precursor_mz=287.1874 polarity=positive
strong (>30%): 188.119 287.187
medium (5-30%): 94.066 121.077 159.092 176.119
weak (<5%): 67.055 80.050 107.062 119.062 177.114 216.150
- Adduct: [M+H]+
- Formulas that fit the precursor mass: C16H22N4O (+2.7 ppm), C16H30S2 (+4.3 ppm), C11H22F4N4 (+7.2 ppm), C15H26O5 (+7.3 ppm), C9H19FN10 (+8.1 ppm); 11 CHNOPSFCl formulas within 10 ppm
- What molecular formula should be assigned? C16H22N4O
- The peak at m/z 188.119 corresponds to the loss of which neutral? C5H9NO
- RDBE: 8
- Name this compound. 1-{2-cyclopropyl-5H,6H,7H-cyclopenta[d]pyrimidin-4-yl}-N-ethylazetidine-3-carboxamide
- Which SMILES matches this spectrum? C1CC1c1nc2c(c(N3CC(C(=O)NCC)C3)n1)CCC2
- Which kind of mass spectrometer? Bruker timsTOF Pro 2
- Energy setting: stepped 20/40/60 eV
- CCS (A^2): 174.9
